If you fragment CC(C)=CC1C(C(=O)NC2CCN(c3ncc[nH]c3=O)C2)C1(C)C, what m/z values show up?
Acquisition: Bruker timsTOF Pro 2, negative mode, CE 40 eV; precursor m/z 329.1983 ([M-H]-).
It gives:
abundant: m/z 162.067, 179.094
less abundant: m/z 109.028, 110.036, 166.123, 329.200
low abundance: m/z 81.033, 83.025, 122.035, 124.051, 149.097, 151.062, 160.051
CCS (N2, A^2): 185.7
